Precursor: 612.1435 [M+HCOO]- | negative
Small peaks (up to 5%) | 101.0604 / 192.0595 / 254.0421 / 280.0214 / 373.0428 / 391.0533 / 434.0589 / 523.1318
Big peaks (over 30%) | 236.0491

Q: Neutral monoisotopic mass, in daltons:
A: 567.1458
Q: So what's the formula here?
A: C23H29N5O8S2
Q: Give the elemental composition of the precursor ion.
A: C24H30N5O10S2-
Q: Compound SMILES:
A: CCC=C(C(=O)NC1C(=O)N2C(C(=O)OCOC(=O)C(C)(C)C)=C(COC(N)=O)CSC12)c1csc(N)n1
Q: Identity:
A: Cefcapene pivoxil
Q: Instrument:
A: Orbitrap ID-X
Q: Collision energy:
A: NCE 20
